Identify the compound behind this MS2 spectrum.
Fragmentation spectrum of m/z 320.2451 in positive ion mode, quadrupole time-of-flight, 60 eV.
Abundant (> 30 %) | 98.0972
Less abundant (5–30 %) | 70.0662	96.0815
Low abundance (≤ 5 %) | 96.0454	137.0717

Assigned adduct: [M+H]+. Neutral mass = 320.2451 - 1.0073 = 319.2378 Da.
There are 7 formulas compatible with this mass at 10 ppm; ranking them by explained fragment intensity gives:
C14H30FN5O2 -1.7 ppm, 100%
C17H29N5O +1.9 ppm, 100%
C15H34N3O2P -3.3 ppm, 93%
C14H33N5OS -8.6 ppm, 93%
C17H37NS2 +3.4 ppm, 86%
Rather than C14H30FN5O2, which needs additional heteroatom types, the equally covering C17H29N5O is selected (+1.9 ppm, RDBE 6).
Consistent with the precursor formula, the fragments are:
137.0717 C7H9N2O+, loss of C10H21N3
98.0972 C6H12N+, loss of C11H18N4O
96.0815 C6H10N+, loss of C11H20N4O
70.0662 C4H8N+, loss of C13H22N4O
Note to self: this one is COc1ncc(CN2CCN(C3CCCN(C)C3)CC2)c(C)n1, C17H29N5O.
